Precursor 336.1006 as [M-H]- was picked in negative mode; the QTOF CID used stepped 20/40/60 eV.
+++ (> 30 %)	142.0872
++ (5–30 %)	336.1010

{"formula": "C17H20ClNO4", "precursor_ion": "C17H19ClNO4-", "rdbe": "8", "smiles": "O=C(O)CC1CCCCN1C(=O)Cc1cc(Cl)cc2c1OCC2", "name": "2-{1-[2-(5-chloro-2,3-dihydro-1-benzofuran-7-yl)acetyl]piperidin-2-yl}acetic acid"}
